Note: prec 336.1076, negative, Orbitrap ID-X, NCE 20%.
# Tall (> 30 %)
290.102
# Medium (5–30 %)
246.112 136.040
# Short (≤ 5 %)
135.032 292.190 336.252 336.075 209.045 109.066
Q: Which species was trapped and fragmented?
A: [M+HCOO]-
Q: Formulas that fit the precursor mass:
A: C6H16F3N7OS (+1.7 ppm), C13H19F2NO2S (-3.6 ppm), C15H17NO5 (-4.4 ppm); 15 CHNOPSFCl formulas within 5 ppm
Q: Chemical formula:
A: C15H17NO5
Q: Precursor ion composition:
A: C16H18NO7-
Q: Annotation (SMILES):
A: CC(O)C=CC1OC(=O)CC1Nc1ccc(C(=O)O)cc1
Q: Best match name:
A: Obscurolide A1
